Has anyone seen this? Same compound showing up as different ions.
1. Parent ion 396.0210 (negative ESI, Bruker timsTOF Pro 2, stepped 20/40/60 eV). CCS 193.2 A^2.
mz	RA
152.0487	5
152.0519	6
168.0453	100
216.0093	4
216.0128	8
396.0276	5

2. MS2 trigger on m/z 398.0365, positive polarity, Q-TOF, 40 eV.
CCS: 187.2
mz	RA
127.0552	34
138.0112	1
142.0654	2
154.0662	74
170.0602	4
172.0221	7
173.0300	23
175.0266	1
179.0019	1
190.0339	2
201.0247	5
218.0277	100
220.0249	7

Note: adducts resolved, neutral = 397.0283 from 396.0210 as [M-H]-, 397.0292 from 398.0365 as [M+H]+.
Formula: C19H12ClN3O3S
Fragments: from the [M+H]+ precursor, 218.0277 C11H8NO2S+, 173.0300 C10H7NS+, 172.0221 C10H6NS+, 154.0662 C11H8N+, 127.0552 C10H7+
Smiles: O=S1(=O)c2cccc3cccc(c23)N1Cc1nc(-c2cccc(Cl)c2)no1
